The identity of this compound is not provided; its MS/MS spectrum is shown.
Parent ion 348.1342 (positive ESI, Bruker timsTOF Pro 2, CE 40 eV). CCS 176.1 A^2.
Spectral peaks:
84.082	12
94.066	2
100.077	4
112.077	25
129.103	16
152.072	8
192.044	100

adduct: [M+H]+
formula: C15H17F4N3O2
smiles: NC(=O)C1CCCN(C(=O)CNc2ccc(F)c(C(F)(F)F)c2)C1
